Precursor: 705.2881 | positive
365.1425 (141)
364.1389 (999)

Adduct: [2M+Na]+
Formula: C17H19N5O3
Fragments: 364.1389 C17H19N5NaO3+
Instrument: Bruker timsTOF Pro 2
Collision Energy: 40 eV
Ccs: 252.0
